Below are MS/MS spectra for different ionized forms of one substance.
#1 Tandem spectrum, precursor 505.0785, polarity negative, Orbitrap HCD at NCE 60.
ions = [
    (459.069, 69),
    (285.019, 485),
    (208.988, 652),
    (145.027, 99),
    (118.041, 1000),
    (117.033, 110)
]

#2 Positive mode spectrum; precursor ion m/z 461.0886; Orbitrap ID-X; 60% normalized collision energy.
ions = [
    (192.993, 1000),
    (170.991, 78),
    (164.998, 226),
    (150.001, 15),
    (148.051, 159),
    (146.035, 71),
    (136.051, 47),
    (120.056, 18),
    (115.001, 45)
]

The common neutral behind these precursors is 460.0803 from 505.0785 as [M+HCOO]-; 460.0813 from 461.0886 as [M+H]+.
What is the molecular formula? C21H15F3N4O3S
Fragment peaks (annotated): from the [M+H]+ precursor, 192.993 C7H4F3OS+; 170.991 C7H4FO2S+; 148.051 C7H6N3O+; 146.035 C7H4N3O+
Predicted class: Benzenoids > Benzene and substituted derivatives > Trifluoromethylbenzenes
Any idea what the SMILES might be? FC(F)(F)c1cccc(S(=O)(=O)c2ccc(CNC(=O)c3cnc4[nH]ncc4c3)cc2)c1
